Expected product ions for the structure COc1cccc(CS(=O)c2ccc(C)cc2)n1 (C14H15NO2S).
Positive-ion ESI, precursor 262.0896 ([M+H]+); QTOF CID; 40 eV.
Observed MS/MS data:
80.0503   14
91.0423   18
108.0452   22
123.0686   100
